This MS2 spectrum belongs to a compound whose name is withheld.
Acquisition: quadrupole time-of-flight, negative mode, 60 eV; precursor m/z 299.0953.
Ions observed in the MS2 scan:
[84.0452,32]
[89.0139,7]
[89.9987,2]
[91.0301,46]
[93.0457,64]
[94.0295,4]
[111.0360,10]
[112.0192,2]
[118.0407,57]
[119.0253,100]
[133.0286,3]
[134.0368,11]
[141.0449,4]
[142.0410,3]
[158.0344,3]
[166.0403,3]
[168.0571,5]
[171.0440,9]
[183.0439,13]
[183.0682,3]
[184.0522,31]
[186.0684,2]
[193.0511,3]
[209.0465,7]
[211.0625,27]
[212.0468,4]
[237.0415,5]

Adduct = [M-H]-
Neutral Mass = 300.1023
Precursor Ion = C15H12FN4O2-
Formula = C15H13FN4O2
Groups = amide; pyridine; aryl fluoride
Smiles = O=C(Nc1ccncc1F)c1ccnc(NC(=O)C2CC2)c1
Name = 2-cyclopropaneamido-N-(3-fluoropyridin-4-yl)pyridine-4-carboxamide
